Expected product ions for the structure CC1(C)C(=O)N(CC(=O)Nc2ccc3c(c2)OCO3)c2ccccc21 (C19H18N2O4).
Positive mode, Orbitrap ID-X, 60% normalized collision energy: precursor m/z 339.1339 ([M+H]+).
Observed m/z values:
[(118.0651,4) = C8H8N+|(131.0729,10) = C9H9N+|(146.0964,100) = C10H12N+|(174.0915,15) = C11H12NO+]
